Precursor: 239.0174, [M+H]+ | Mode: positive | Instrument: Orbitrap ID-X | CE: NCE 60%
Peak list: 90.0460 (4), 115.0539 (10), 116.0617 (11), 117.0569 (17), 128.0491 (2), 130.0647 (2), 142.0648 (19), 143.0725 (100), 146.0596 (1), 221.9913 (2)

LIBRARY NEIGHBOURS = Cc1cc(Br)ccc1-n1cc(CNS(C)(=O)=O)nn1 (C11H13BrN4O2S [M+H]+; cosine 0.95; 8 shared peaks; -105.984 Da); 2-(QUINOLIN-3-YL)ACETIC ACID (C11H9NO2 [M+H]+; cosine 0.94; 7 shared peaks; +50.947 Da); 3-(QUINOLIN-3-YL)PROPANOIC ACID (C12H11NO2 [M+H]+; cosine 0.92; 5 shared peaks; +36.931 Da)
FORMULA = C10H11BrN2
PRECURSOR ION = C10H12BrN2+
FRAGMENTS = 143.0725 C10H9N+; 142.0648 C10H8N+; 117.0569 C8H7N+; 115.0539 C9H7+
CLASS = Organoheterocyclic compounds > Indoles and derivatives
NP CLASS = Alkaloids; Tryptophan alkaloids
SMILES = [nH]1cc(CCN)c2ccc(Br)cc12
NAME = 2-(6-bromo-1H-indol-3-yl)ethanamine
MAIN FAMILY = Didemnidae
